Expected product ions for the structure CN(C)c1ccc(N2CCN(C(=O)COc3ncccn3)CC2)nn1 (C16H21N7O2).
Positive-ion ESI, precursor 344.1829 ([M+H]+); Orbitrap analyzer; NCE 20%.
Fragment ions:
137.0344 10
206.1400 3
208.1557 64
248.1506 28
344.1825 100
